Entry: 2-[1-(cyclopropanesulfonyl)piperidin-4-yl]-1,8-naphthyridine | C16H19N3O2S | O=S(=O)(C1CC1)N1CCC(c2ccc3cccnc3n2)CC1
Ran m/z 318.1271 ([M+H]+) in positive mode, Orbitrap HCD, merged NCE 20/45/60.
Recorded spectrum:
strong (>30%): 171.092 318.127
medium (5-30%): 157.076 169.076 181.076 182.084
weak (<5%): 131.060 144.068 170.084 183.092 197.108 212.118
